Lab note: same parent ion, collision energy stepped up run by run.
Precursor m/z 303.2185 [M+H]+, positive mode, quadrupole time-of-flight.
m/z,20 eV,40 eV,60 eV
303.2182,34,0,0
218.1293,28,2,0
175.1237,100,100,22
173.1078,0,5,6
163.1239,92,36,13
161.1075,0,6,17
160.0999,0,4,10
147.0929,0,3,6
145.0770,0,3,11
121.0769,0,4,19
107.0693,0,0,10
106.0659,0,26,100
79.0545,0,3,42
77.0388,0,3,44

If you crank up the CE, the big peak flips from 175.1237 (C11H15N2+) to 106.0659 (C7H8N+).
{"fragments": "218.1293 C12H16N3O+, 175.1237 C11H15N2+, 163.1239 C10H15N2+, 161.1075 C10H13N2+, 145.0770 C9H9N2+, 121.0769 C7H9N2+, 106.0659 C7H8N+, 77.0388 C6H5+", "formula": "C17H26N4O", "name": "1-{[6-methyl-2-(pyrrolidin-1-yl)pyridin-3-yl]methyl}-3-(1-methylcyclobutyl)urea", "smiles": "Cc1ccc(CNC(=O)NC2(C)CCC2)c(N2CCCC2)n1"}
